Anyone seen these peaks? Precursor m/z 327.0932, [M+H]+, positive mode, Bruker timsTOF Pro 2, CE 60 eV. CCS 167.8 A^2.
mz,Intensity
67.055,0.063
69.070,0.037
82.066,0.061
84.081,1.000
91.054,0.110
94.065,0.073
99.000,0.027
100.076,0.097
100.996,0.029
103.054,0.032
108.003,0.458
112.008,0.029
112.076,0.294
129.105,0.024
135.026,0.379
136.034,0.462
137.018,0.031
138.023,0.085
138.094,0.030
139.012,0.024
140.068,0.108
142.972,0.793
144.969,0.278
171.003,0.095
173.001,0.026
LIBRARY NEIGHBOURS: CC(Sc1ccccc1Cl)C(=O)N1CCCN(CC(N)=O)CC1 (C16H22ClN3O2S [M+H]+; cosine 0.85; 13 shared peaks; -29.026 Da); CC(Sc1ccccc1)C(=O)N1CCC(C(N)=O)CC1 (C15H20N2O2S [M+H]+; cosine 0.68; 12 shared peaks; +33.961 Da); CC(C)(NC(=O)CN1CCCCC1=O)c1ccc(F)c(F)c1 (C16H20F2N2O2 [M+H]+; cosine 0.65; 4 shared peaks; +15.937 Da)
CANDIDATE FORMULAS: C15H19ClN2O2S (+1.1 ppm), C16H20ClO3P (+6.3 ppm), C11H15ClN8S (+9.3 ppm); 79 CHNOPSFCl formulas within 10 ppm
FORMULA: C15H19ClN2O2S
DIAGNOSTIC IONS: 84.081 = tetrahydropyridinium (piperidine type)
SMILES: CC(Sc1cccc(Cl)c1)C(=O)N1CCCC(C(N)=O)C1
